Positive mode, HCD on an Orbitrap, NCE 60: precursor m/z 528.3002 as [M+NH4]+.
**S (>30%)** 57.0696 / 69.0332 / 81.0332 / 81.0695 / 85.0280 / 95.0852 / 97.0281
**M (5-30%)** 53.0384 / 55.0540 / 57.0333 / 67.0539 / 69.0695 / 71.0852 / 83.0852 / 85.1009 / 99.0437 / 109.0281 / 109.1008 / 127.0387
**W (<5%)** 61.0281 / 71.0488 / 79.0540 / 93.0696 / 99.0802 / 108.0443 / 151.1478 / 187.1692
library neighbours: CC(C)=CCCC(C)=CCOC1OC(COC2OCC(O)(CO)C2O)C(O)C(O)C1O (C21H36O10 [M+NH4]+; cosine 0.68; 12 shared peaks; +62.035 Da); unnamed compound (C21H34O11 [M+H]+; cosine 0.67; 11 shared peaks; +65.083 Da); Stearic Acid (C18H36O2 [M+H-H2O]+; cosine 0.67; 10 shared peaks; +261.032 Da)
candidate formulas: C26H40FN2O5P (+1.0 ppm), C31H34F4N2 (+1.1 ppm), C23H42O12 (-2.5 ppm), C21H40F5N2O4P (+3.5 ppm); 108 CHNOPSFCl formulas within 5 ppm
formula: C23H42O12
fragments: 95.0852 C7H11+, 85.0280 C4H5O2+, 81.0332 C5H5O+
diagnostic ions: 57.0696 = butyl cation
smiles: CC(C)CCCCCCCC(=O)OCC1OC(OC2OC(CO)C(O)C(O)C2O)C(O)C(O)C1O
